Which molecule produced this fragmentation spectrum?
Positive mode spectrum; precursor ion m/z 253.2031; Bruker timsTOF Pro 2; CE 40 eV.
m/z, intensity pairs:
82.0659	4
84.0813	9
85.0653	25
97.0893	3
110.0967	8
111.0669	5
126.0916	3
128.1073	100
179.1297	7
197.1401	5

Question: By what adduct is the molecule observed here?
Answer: [M+H]+
Question: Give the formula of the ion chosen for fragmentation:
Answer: C13H25N4O+
Question: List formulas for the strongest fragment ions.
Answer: 197.1401 C9H17N4O+; 179.1297 C9H15N4+; 128.1073 C7H14NO+; 111.0669 C4H7N4+; 110.0967 C7H12N+; 85.0653 C5H9O+; 84.0813 C5H10N+; 82.0659 C5H8N+
Question: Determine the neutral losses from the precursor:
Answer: C4H8 (butene) to 197.1401
Question: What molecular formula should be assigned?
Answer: C13H24N4O
Question: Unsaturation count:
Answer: 4
Question: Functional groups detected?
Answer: alcohol; tertiary amine; pyrrolidine
Question: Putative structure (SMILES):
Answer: CC(O)C1CCN(Cc2ncnn2C(C)(C)C)C1
